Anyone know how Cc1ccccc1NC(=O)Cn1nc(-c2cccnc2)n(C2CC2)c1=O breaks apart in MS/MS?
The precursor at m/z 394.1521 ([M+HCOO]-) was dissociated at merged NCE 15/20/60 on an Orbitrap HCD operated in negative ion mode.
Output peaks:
# m/z, Relative intensity, Ion
41.998, 8, CNO-
44.998, 16, 
82.029, 3, 
106.066, 6, C7H8N-
111.056, 8, 
161.072, 4, 
188.059, 13, 
201.078, 17, C10H9N4O-
348.146, 100, C19H18N5O2-
